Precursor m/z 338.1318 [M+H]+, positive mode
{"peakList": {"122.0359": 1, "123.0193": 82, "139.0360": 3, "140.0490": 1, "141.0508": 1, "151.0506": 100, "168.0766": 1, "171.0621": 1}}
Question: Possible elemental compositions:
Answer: C16H17F2N3O3 (+2.2 ppm), C16H20FN3O2S (-4.5 ppm), C14H14F3N7 (-5.2 ppm), C21H17F2NO (-9.8 ppm), C15H25ClFNO2S (-9.9 ppm); 59 CHNOPSFCl formulas within 10 ppm
Question: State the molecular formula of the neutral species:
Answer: C16H17F2N3O3
Question: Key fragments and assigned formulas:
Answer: 151.0506 C7H7N2O2+, 139.0360 C8H5F2+, 123.0193 C5H3N2O2+
Question: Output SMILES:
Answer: COCC(NC(=O)c1cnn2c1OCCC2)c1ccc(F)c(F)c1
Question: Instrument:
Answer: Bruker timsTOF Pro 2
Question: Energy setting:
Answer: 40 eV
Question: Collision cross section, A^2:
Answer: 175.8
